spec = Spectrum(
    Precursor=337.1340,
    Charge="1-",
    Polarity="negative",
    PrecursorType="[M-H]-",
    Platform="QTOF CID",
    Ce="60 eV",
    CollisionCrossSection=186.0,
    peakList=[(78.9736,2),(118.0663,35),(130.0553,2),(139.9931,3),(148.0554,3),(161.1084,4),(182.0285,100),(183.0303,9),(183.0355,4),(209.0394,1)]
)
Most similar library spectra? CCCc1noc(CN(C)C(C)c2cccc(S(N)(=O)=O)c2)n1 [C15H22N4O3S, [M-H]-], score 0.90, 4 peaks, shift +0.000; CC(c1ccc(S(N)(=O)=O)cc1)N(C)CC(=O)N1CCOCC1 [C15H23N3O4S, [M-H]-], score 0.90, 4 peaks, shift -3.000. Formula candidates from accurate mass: C15H22N4O3S (0.0 ppm), C13H24FN2O5P (+1.7 ppm), C13H24F5O2P (-6.3 ppm), C15H19FN4O4 (+6.6 ppm); 53 CHNOPSFCl formulas within 10 ppm. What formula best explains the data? C15H22N4O3S. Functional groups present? tertiary amine, sulfonamide, benzene ring. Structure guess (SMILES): CCCc1noc(CN(C)C(C)c2ccc(S(N)(=O)=O)cc2)n1. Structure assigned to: 4-(1-{methyl[(3-propyl-1,2,4-oxadiazol-5-yl)methyl]amino}ethyl)benzene-1-sulfonamide.
